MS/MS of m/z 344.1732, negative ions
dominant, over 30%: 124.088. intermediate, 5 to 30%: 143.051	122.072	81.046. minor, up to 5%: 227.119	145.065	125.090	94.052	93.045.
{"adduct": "[M+HCOO]-", "candidate_formulas": "C16H21N5O (+1.3 ppm), C13H27F2NO2S (+6.5 ppm), C13H25N5OS (-10.0 ppm); 17 CHNOPSFCl formulas within 10 ppm", "formula": "C16H21N5O", "fragments": "145.065 C10H9O-, 143.051 C10H7O-, 124.088 C6H10N3-, 122.072 C6H8N3-, 81.046 C4H5N2-", "smiles": "n1nccn1C1CNCC1NC(=O)CCc1ccccc1C", "name": "3-(2-methylphenyl)-N-[(3R,4S)-4-(1H-1,2,3-triazol-1-yl)pyrrolidin-3-yl]propanamide", "instrument": "Bruker timsTOF Pro 2", "collision_energy": "40 eV", "ccs": "182.0"}
